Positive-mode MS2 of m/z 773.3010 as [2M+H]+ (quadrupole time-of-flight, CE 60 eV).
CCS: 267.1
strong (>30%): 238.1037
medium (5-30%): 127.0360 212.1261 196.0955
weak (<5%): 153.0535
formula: C18H24F2N2O3S
smiles: C1CC(Cc2c(F)cccc2F)CCN1C(=O)NC1CS(=O)(=O)CC1C
